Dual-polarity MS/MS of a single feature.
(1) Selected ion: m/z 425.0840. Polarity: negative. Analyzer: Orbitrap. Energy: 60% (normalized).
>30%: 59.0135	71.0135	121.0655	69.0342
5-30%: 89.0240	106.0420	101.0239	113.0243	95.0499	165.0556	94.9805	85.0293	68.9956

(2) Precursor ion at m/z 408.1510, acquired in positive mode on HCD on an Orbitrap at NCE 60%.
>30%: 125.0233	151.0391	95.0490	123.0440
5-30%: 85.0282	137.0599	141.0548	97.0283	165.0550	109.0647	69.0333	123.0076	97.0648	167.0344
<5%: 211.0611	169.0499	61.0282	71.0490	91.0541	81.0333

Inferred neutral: 390.1146 from 425.0840 as [M+Cl]-, 390.1172 from 408.1510 as [M+NH4]+
{"formula": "C16H22O11", "fragments": "from the [M+NH4]+ precursor, 151.0391 C8H7O3+; 125.0233 C6H5O3+; 123.0440 C7H7O2+; 95.0490 C6H7O+; 85.0282 C4H5O2+", "smiles": "CC1OC(=O)CC2C(C(=O)O)=COC(OC3OC(CO)C(O)C(O)C3O)C12"}
